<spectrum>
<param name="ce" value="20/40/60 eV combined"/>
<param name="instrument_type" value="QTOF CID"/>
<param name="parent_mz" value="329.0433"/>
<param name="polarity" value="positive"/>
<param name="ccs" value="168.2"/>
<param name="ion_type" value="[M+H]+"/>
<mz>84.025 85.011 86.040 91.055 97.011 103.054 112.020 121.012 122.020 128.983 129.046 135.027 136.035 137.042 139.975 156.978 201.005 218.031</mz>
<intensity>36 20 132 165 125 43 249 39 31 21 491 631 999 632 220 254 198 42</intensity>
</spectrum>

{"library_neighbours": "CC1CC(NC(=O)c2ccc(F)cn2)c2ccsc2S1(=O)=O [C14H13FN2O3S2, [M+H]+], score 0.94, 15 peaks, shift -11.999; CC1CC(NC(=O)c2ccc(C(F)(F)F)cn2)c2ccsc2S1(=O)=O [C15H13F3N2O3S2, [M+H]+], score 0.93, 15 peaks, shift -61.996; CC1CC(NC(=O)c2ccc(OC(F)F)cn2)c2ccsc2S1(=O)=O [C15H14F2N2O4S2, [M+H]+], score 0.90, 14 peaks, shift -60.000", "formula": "C13H13FN2O3S2", "fragments": "139.975 C6H4S2+, 137.042 C8H9S+, 129.046 C5H6FN2O+, 112.020 C5H3FNO+, 86.040 C4H5FN+", "smiles": "CC1CC(NC(=O)c2cc(F)c[nH]2)c2ccsc2S1(=O)=O"}
